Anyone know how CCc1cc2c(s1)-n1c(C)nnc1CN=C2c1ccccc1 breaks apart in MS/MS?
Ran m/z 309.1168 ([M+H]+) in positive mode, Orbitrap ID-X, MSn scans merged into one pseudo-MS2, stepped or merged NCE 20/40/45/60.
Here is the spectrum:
#Product m/z, I
120.9980, 6
177.0480, 14
198.0370, 8
224.0528, 6
225.0605, 17
226.0682, 5
239.0635, 10
240.0713, 61
255.0947, 94
261.1129, 9
280.0775, 38
309.1165, 100
